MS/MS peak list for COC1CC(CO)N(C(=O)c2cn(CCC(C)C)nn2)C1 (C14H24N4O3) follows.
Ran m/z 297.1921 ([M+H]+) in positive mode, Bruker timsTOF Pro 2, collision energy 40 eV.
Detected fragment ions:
82.065   100; 80.049   44; 100.039   37; 182.081   29
140.108   24; 114.092   24; 94.066   18; 81.033   14
84.081   12; 84.045   11; 68.050   10; 142.086   10
